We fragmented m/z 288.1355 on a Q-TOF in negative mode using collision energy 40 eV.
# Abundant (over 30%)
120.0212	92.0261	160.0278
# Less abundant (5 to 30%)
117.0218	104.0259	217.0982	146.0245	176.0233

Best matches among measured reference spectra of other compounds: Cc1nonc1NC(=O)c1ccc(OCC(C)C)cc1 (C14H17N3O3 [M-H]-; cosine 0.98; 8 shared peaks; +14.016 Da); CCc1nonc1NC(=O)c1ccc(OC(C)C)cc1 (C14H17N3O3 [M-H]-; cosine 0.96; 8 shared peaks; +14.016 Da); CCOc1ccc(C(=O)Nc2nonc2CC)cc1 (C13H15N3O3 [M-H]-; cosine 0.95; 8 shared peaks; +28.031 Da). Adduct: [M-H]-. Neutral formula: C15H19N3O3. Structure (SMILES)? CCc1nonc1NC(=O)c1ccc(OCC(C)C)cc1.
